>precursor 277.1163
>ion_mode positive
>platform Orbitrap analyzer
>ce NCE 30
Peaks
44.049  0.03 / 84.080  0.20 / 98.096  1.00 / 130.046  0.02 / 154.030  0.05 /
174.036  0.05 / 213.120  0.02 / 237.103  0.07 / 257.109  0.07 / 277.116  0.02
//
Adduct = [M+H]+
Neutral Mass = 276.1086
Formula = C12H15F3N2O2
Rdbe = 5
Smiles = O=C(O)c1cn(CC2CCCCN2)cc1C(F)(F)F
